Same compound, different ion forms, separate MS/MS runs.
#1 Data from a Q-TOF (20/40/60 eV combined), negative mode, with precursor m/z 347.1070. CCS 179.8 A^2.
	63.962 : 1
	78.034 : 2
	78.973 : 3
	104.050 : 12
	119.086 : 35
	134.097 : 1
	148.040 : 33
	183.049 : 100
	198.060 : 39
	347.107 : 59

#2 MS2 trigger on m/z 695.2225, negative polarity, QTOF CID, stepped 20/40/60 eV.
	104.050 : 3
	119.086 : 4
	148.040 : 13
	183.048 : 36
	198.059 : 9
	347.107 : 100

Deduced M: 348.1143 from 347.1070 as [M-H]-, 348.1149 from 695.2225 as [2M-H]-.
Molecular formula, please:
C17H20N2O4S
Major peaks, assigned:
from the [2M-H]- precursor, 347.107 C17H19N2O4S-, 198.059 C9H12NO2S-, 183.048 C9H11O2S-, 148.040 C8H6NO2-, 119.086 C9H11-
Proposed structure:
Cc1cc(C)c(S(=O)(=O)NC(Cc2ccncc2)C(=O)O)c(C)c1
Which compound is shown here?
3-(pyridin-4-yl)-2-(2,4,6-trimethylbenzenesulfonamido)propanoic acid
